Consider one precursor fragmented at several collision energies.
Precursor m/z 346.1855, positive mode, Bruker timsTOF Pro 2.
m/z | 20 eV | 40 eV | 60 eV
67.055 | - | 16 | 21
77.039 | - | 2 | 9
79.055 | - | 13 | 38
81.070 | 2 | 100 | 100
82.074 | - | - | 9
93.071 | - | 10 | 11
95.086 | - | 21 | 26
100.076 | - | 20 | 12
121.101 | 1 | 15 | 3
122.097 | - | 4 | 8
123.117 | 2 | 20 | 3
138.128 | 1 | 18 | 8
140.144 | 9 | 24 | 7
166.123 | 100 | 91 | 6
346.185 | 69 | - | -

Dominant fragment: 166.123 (C10H16NO+) at low energy, 81.070 (C6H9+) at high energy.
Adduct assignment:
[M+H]+
Fragmentation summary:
166.123 C10H16NO+, 140.144 C9H18N+, 138.128 C9H16N+, 123.117 C9H15+, 121.101 C9H13+, 100.076 C5H10NO+, 95.086 C7H11+, 81.070 C6H9+
Formula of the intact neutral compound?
C15H22F3N5O
Structure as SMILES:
CC(NC(=O)N1CCC(C2CCCC2)C1)c1nnc(C(F)(F)F)[nH]1
